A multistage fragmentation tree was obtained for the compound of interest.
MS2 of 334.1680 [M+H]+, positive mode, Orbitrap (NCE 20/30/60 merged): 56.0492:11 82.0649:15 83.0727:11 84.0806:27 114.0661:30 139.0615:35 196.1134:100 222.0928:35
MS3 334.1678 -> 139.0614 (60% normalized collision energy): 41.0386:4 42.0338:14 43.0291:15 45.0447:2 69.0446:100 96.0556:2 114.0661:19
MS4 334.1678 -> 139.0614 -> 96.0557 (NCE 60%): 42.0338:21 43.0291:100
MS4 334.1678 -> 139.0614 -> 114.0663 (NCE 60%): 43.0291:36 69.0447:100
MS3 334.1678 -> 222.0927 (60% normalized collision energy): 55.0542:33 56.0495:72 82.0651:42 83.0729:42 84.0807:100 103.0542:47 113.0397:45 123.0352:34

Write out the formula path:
C16H21FN5O2+ -(C11H14FNO)-> C5H7N4O+ -(CHNO)-> C4H6N3+
C16H21FN5O2+ -(C4H8N4)-> C12H13FNO2+
{"formula": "C16H20FN5O2", "smiles": "Cn1cnc(CNC(=O)N2CCCC2COc2ccc(F)cc2)n1"}
